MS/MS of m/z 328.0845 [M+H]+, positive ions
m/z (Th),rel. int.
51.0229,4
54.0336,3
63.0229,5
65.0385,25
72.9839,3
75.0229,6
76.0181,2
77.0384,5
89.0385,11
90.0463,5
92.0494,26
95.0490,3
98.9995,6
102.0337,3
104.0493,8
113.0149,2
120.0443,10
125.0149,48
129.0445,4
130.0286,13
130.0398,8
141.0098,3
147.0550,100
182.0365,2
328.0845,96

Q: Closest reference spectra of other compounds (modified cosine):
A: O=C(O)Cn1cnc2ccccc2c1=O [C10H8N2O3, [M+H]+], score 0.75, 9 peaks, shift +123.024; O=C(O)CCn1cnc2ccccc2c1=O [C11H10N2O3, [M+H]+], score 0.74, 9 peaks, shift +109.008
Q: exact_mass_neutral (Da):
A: 327.0775
Q: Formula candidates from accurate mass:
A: C17H14ClN3O2 (-0.7 ppm), C14H18Cl2F3N (+1.2 ppm), C12H17ClF3N3S (-3.5 ppm), C11H14F4N3O2P (+3.8 ppm); 32 CHNOPSFCl formulas within 5 ppm
Q: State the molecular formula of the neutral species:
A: C17H14ClN3O2
Q: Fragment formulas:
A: 147.0550 C8H7N2O+, 130.0286 C8H4NO+, 125.0149 C7H6Cl+, 104.0493 C7H6N+, 90.0463 C7H6+, 89.0385 C7H5+, 77.0384 C6H5+, 75.0229 C6H3+
Q: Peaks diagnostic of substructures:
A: 125.0149 = chlorobenzyl, 77.0384 = phenyl
Q: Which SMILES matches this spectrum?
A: O=C(Cn1cnc2ccccc2c1=O)NCc1ccc(Cl)cc1
Q: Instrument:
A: Orbitrap ID-X, MSn scans merged into one pseudo-MS2
Q: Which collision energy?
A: NCE 20/40/45/60 merged
